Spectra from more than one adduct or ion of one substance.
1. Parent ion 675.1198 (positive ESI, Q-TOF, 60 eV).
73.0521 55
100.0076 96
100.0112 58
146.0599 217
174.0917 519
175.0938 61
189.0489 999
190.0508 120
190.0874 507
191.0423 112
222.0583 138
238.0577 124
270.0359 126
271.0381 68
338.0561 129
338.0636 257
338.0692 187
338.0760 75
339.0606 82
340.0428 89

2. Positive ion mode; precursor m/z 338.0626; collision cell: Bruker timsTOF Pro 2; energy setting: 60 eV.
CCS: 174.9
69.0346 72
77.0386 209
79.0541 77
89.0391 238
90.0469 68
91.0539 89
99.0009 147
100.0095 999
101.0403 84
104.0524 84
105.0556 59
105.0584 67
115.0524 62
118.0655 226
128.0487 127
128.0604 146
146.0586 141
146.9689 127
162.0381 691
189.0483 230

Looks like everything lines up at 337.0563 from 675.1198 as [2M+H]+, 337.0553 from 338.0626 as [M+H]+ neutral.
Question: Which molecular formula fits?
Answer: C14H15N3O3S2
Question: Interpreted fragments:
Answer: from the [M+H]+ precursor, 118.0655 C8H8N+, 100.0095 C3H4N2S+, 99.0009 C3H3N2S+, 89.0391 C7H5+, 77.0386 C6H5+
Question: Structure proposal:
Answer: O=C(NCc1ccc(S(=O)(=O)Nc2nccs2)cc1)C1CC1
Question: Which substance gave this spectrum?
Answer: N-({4-[(1,3-thiazol-2-yl)sulfamoyl]phenyl}methyl)cyclopropanecarboxamide
